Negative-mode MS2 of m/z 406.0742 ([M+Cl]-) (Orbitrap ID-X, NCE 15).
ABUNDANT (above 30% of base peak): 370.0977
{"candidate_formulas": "C13H21F3N3O2PS (+1.0 ppm), C17H17N5O3S (-1.1 ppm), C17H20ClF2N3S (+3.6 ppm), C15H24Cl2FNO4 (-5.0 ppm); 56 CHNOPSFCl formulas within 5 ppm", "formula": "C17H17N5O3S", "smiles": "Cc1cc(S(N)(=O)=O)cc(NC(=O)c2cccc(-n3ccnn3)c2)c1C"}
